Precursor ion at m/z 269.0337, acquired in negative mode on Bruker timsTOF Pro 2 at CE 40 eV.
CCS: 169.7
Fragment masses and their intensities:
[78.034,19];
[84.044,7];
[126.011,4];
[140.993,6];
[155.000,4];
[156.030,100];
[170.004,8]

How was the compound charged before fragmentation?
[M-H]-
Monoisotopic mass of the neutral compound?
270.0407
The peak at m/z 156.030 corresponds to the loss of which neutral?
C5H4ClN
What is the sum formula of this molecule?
C11H11ClN2O4
Substructure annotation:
carboxylic acid; amide; pyridine; aryl chloride
Structure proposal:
O=C(NC1CCOC1C(=O)O)c1ccncc1Cl
